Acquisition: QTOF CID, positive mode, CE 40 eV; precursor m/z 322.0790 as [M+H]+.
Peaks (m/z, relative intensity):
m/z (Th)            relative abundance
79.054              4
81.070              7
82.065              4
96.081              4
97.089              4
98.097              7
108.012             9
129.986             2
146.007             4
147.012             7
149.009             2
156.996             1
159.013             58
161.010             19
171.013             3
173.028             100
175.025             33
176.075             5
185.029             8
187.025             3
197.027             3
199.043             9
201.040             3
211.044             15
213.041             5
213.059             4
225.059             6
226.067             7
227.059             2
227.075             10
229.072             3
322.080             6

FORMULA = C12H17ClFN3O2S
SMILES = CS(=O)(=O)NCC1CCCN(c2ncc(Cl)cc2F)C1
NAME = N-{[1-(5-chloro-3-fluoropyridin-2-yl)piperidin-3-yl]methyl}methanesulfonamide
